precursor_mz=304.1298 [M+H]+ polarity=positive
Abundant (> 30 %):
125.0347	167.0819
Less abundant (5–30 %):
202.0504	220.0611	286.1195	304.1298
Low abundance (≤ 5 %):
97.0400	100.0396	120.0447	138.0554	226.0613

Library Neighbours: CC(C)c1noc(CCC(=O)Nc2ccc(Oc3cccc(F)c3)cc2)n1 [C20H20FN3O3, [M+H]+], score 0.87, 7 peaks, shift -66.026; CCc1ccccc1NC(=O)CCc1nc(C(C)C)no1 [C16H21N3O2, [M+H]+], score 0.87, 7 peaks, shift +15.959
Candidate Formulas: C8H14F5N7 (-1.9 ppm), C15H17N3O4 (+2.0 ppm), C15H18ClN5 (-8.4 ppm); 37 CHNOPSFCl formulas within 10 ppm
Formula: C15H17N3O4
Name: 3-{3-[3-(propan-2-yl)-1,2,4-oxadiazol-5-yl]propanamido}benzoic acid
Smiles: O=C(CCc1nc(C(C)C)no1)Nc1cccc(C(=O)O)c1
Instrument: Bruker timsTOF Pro 2
Collision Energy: 20 eV
Ccs: 176.1
